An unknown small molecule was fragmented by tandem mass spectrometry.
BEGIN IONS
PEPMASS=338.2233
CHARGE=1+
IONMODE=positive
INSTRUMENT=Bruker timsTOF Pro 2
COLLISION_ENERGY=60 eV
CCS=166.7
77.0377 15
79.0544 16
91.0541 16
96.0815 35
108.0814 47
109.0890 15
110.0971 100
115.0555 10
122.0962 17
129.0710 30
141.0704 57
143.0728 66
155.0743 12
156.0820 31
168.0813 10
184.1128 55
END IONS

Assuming [M+H]+, what neutral mass results? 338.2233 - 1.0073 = 337.2160 Da.
Elemental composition C21H27N3O (+1.8 ppm, RDBE 10), picked from 17 formulas within 10 ppm.
Interpretation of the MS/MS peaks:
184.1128 C13H14N+, loss of C8H14N2O
156.0820 C11H10N+, loss of C10H18N2O
143.0728 C10H9N+, loss of C11H19N2O
141.0704 C11H9+, loss of C10H19N3O
110.0971 C7H12N+, loss of C14H16N2O
108.0814 C7H10N+, loss of C14H18N2O
96.0815 C6H10N+, loss of C15H18N2O
Fragment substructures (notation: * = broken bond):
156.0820 *CN(*)c1cccc2ccccc12
143.0728 *N(*)c1cccc2ccccc12
110.0971 *CCC1(CC*)CCN1
108.0814 *CCC1(CC*)CCN1
Record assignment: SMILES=CCN(C(=O)CN1CCC2(CCN2)CC1)c1cccc2ccccc12; formula=C21H27N3O
